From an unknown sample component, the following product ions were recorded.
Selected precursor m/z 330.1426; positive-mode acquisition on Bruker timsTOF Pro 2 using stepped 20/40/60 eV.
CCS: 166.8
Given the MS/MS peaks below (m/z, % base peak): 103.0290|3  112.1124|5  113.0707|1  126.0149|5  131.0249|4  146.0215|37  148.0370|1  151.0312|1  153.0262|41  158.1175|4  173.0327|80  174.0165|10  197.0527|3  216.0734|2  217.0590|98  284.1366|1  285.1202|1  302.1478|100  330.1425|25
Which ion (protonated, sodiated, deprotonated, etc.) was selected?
[M+H]+
Which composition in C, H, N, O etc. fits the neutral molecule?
C15H18F3N3O2
Write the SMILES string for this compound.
CC(C)CC1C(=O)NCCN1C(=O)c1ncccc1C(F)(F)F
